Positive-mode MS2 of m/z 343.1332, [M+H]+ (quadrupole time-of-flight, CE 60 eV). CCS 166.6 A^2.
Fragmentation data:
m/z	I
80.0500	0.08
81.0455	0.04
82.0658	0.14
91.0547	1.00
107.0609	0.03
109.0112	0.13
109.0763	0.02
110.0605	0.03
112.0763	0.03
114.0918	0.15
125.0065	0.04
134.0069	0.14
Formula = C15H22N2O5S
Smiles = COCc1ccccc1S(=O)(=O)N1CCCC1(COC)C(N)=O
